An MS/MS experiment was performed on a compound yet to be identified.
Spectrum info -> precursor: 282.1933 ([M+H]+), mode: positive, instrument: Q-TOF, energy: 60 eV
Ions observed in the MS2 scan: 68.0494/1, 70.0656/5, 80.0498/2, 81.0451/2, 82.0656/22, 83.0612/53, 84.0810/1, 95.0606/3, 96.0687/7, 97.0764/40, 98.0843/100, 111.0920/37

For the [M+H]+ case the neutral comes to 282.1933 - 1.0073 = 281.1860 Da.
Formula: C13H23N5O2, +3.0 ppm, RDBE 5 (one of 8 candidates at 10 ppm).
Explaining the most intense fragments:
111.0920 C6H11N2+, loss of C7H13N3O2
98.0843 C5H10N2+, loss of C8H14N3O2
97.0764 C5H9N2+, loss of C8H15N3O2
96.0687 C5H8N2+, loss of C8H16N3O2
83.0612 C4H7N2+, loss of C9H17N3O2
82.0656 C5H8N+, loss of C8H16N4O2
70.0656 C4H8N+, loss of C9H16N4O2
Solution: 2-{4-[(5-methyl-1,3,4-oxadiazol-2-yl)methyl]piperazin-1-yl}-N-propylacetamide (C13H23N5O2), SMILES CCCNC(=O)CN1CCN(Cc2nnc(C)o2)CC1.
